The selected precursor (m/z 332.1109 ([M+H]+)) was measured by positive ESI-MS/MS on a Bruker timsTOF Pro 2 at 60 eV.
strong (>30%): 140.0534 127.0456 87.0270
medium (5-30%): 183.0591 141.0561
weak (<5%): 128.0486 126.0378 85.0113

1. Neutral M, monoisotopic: 331.1024
2. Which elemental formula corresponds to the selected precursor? C13H22N3O3S2+
3. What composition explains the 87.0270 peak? C4H7S+
4. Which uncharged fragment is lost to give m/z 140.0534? C6H12N2O3S
5. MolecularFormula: C13H21N3O3S2
6. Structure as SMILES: Cc1nc(CCNC(=O)N2CCS(=O)(=O)CC2C)sc1C
